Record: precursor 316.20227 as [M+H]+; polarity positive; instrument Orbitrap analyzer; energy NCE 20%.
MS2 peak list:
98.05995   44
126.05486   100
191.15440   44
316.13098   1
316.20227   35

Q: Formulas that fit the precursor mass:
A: C10H27ClFN7O (+0.1 ppm), C18H25N3O2 (+1.0 ppm), C11H25N9S (-1.2 ppm); 12 CHNOPSFCl formulas within 5 ppm
Q: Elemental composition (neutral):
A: C18H25N3O2
Q: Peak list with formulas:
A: 191.15440 C12H19N2+, 126.05486 C6H8NO2+, 98.05995 C5H8NO+
Q: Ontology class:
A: Piperazines
Q: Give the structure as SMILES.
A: Cc1cccc(C)c1N1CCN(C(=O)CN2CCCC2=O)CC1
